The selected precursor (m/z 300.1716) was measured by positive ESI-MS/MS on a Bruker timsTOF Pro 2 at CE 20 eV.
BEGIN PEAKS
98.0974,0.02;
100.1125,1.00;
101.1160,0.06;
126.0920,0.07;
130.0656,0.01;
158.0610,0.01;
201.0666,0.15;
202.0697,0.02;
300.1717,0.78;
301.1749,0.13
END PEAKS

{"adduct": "[M+H]+", "candidate_formulas": "C12H24F3N3S (+0.1 ppm), C10H21N9S (+0.9 ppm), C17H21N3O2 (+3.2 ppm), C12H27FNO4P (-6.2 ppm), C10H26FN5S2 (+9.9 ppm); 22 CHNOPSFCl formulas within 10 ppm", "formula": "C17H21N3O2", "fragments": "201.0666 C11H9N2O2+, 126.0920 C7H12NO+, 100.1125 C6H14N+", "groups": "urea; benzene ring; pyridine", "smiles": "CC(=C)CN(CC)C(=O)NCc1cc(=O)[nH]c2ccccc12"}
